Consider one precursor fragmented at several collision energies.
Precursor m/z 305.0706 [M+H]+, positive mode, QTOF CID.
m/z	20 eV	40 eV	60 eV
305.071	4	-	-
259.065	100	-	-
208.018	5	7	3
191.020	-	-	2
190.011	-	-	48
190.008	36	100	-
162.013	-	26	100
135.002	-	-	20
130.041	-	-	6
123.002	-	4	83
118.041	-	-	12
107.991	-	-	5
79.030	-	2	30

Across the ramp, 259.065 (C12H11N4OS+) is the base peak at the low end and 162.013 (C7H4N3S+) at the high end.
Fragments: 259.065 C12H11N4OS+, 190.008 C8H4N3OS+, 162.013 C7H4N3S+, 135.002 C6H3N2S+, 123.002 C5H3N2S+, 79.030 C4H3N2+
Formula: C13H12N4O3S
Name: 1-[2-(pyrimidin-2-yl)-1,3-thiazole-4-carbonyl]pyrrolidine-2-carboxylic acid
Smiles: O=C(O)C1CCCN1C(=O)c1csc(-c2ncccn2)n1
